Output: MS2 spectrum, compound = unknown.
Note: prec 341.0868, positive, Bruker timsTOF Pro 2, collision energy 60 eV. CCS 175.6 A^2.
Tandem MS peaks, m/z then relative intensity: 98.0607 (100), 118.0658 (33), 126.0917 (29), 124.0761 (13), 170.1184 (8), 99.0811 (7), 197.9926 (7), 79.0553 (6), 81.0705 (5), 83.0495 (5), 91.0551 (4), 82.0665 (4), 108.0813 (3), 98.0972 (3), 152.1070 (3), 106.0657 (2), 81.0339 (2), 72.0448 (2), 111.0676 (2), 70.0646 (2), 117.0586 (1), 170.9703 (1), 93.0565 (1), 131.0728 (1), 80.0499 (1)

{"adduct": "[M+H]+", "formula": "C15H21BrN2O2", "smiles": "C1CCOC(C)C1C(=O)NCCNc1cccc(Br)c1"}
